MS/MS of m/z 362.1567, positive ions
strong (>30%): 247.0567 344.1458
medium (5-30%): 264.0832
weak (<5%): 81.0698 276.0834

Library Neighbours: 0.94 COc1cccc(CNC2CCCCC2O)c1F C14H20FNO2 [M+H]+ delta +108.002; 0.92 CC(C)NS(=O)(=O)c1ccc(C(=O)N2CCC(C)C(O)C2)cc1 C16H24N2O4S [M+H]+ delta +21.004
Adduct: [M+H]+
Candidate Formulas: C20H21F2NO3 (+1.3 ppm), C23H23NOS (-1.7 ppm), C17H28ClNO3S (+4.4 ppm), C16H28NO4PS (+4.9 ppm); 37 CHNOPSFCl formulas within 5 ppm
Formula: C20H21F2NO3
Fragments: 344.1458 C20H20F2NO2+; 264.0832 C14H12F2NO2+; 247.0567 C14H9F2O2+
Smiles: O(C)c1ccc(-c2ccc(C(=O)NCCC3(O)CCC3)c(F)c2)c(F)c1
Instrument: Orbitrap ID-X
Collision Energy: NCE 20
